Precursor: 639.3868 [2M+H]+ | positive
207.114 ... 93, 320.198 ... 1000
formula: C17H25N3O3
fragments: 320.198 C17H26N3O3+; 207.114 C11H15N2O2+
groups: amide, phenol, urea, benzene ring, piperazine
name: N-(2,2-dimethylpropyl)-4-(3-hydroxybenzoyl)piperazine-1-carboxamide
smiles: CC(C)(C)CNC(=O)N1CCN(C(=O)c2cccc(O)c2)CC1
instrument: Bruker timsTOF Pro 2
collision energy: 20 eV
ccs: 240.0
